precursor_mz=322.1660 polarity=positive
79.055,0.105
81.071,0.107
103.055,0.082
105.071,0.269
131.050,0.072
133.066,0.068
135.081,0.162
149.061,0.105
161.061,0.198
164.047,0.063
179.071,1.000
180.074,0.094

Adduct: [M+H]+
Formula: C17H23NO5
Smiles: COc1cc(C(=O)O)ccc1CCNC(=O)C1CCOC(C)C1
Instrument: Bruker timsTOF Pro 2
Collision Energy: 40 eV
Ccs: 175.6
